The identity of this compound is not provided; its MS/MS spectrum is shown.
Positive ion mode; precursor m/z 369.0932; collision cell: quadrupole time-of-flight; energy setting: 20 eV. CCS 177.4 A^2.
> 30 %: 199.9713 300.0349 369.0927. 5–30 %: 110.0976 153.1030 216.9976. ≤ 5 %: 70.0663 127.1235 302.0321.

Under [M+H]+, neutral M equals 369.0932 - 1.0073 = 368.0859 Da.
The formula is C15H21BrN4O2 (+3.1 ppm, RDBE 7).
Peak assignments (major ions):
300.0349 C11H15BrN3O2+, loss of C4H7N
216.9976 C7H10BrN2O+, loss of C8H12N2O
199.9713 C7H7BrNO+, loss of C8H15N3O
153.1030 C8H13N2O+, loss of C7H9BrN2O
110.0976 C7H12N+, loss of C8H10BrN3O2
Substructures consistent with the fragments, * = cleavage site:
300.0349 *CC(*)CNC(=O)NCc1cc(Br)cnc1OC
216.9976 *NCc1cc(Br)cnc1OC
199.9713 *Cc1cc(Br)cnc1OC
153.1030 *C(=O)NCC1CCN1C1CC1
Best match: COc1ncc(Br)cc1CNC(=O)NCC1CCN1C1CC1 [C15H21BrN4O2]
